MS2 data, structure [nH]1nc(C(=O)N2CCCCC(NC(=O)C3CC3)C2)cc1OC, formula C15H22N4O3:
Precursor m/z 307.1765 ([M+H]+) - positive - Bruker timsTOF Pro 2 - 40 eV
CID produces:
productMz:69.0344, rel_int:0.026, label:C4H5O+ | productMz:81.0709, rel_int:0.048, label:C6H9+ | productMz:98.0970, rel_int:0.359, label:C6H12N+ | productMz:125.0353, rel_int:1.000, label:C5H5N2O2+ | productMz:142.0613, rel_int:0.023, label:C5H8N3O2+ | productMz:154.0620, rel_int:0.044, label:C6H8N3O2+ | productMz:166.1233, rel_int:0.041, label:C10H16NO+ | productMz:222.1246, rel_int:0.150, label:C11H16N3O2+
CCS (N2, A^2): 172.6
